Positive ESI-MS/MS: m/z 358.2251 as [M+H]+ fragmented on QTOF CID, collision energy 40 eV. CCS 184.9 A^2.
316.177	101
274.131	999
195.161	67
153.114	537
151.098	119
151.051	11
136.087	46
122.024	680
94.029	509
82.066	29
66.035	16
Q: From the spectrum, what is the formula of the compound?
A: C19H27N5O2
Q: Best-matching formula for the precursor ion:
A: C19H28N5O2+
Q: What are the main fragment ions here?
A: 274.131 C13H16N5O2+; 153.114 C7H13N4+; 151.098 C7H11N4+; 122.024 C6H4NO2+; 94.029 C5H4NO+
Q: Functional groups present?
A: amide, pyridine, piperidine
Q: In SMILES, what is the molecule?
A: CC(C)Oc1cccc(C(=O)N2CCC(c3nncn3C(C)C)CC2)n1
Q: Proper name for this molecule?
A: 2-{4-[4-(propan-2-yl)-4H-1,2,4-triazol-3-yl]piperidine-1-carbonyl}-6-(propan-2-yloxy)pyridine
